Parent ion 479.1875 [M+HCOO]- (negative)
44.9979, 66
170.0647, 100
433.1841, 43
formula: C23H26N6OS
rdbe: 14
groups: amide, thioether, benzene ring, pyrazole
name: N-CYCLOHEXYL-2-{[9-(3,4-DIMETHYLPHENYL)PYRAZOLO[1,5-A][1,2,4]TRIAZOLO[3,4-C]PYRAZIN-3-YL]SULFANYL}ACETAMIDE
smiles: Cc1ccc(-c2cc3c4nnc(SCC(=O)NC5CCCCC5)n4ccn3n2)cc1C
instrument: Orbitrap ID-X
collision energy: NCE 15
